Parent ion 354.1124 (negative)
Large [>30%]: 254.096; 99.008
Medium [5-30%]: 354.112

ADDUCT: [M-H]-
CANDIDATE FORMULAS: C15H21N3O5S (-1.5 ppm), C10H20Cl2FN9 (-1.7 ppm), C15H27ClFNOS2 (-2.8 ppm), C15H18F5NO3 (-2.8 ppm); 39 CHNOPSFCl formulas within 5 ppm
FORMULA: C15H21N3O5S
SMILES: CN1CCN(S(=O)(=O)c2ccc(NC(=O)CCC(=O)O)cc2)CC1
INSTRUMENT: Orbitrap ID-X
COLLISION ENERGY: 20% (normalized)
